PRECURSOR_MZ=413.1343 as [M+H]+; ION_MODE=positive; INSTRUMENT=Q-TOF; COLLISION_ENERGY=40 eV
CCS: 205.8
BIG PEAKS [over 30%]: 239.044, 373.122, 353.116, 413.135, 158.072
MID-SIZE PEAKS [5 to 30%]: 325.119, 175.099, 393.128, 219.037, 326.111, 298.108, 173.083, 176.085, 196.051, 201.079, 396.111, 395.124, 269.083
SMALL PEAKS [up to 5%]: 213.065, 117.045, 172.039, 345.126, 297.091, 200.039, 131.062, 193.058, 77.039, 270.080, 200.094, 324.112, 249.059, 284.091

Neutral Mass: 412.1259
Precursor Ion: C20H16F3N6O+
Fragments: 373.122 C20H14FN6O+; 353.116 C20H13N6O+; 239.044 C11H6F3N2O+
Formula: C20H15F3N6O
Rdbe: 15
Groups: amide; benzene ring; pyrazole; trifluoromethyl
Smiles: Cn1cnc(-c2ccc(NC(=O)c3cnn(-c4ccccc4)c3C(F)(F)F)cc2)n1
Name: N-[4-(1-methyl-1H-1,2,4-triazol-3-yl)phenyl]-1-phenyl-5-(trifluoromethyl)-1H-pyrazole-4-carboxamide
